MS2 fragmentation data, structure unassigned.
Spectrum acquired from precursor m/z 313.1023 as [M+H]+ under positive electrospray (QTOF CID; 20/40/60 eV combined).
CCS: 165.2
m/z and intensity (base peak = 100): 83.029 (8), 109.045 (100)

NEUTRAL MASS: 312.0944
PRECURSOR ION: C14H18FN2O3S+
FRAGMENTS: 109.045 C7H6F+
DIAGNOSTIC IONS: 109.045 = fluorobenzyl
FORMULA: C14H17FN2O3S
RDBE: 7
GROUPS: sulfone; benzene ring; aryl fluoride
SMILES: CC(C)(C)c1nc(CS(=O)(=O)Cc2ccc(F)cc2)no1
